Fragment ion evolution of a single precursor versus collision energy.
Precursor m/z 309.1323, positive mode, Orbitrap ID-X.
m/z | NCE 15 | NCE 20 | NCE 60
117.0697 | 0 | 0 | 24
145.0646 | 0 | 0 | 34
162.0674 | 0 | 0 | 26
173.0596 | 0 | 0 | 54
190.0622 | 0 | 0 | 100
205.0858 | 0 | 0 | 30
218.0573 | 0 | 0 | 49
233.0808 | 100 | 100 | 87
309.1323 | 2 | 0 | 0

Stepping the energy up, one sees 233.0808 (C13H13O4+) lose its lead to 190.0622 (C11H10O3+).
{"adduct": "[M+H]+", "formula": "C16H20O6", "smiles": "COCCOCCc1c(C)c2cc(OC)c(O)cc2oc1=O"}
